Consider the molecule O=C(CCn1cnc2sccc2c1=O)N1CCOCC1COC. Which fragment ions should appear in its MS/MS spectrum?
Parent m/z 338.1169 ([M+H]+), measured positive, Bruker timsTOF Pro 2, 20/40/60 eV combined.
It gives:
M/Z,Int.
98.060,0.02
100.076,0.12
132.102,0.10
135.002,0.02
153.012,0.57
154.087,0.47
186.113,0.47
207.023,1.00
338.118,0.15
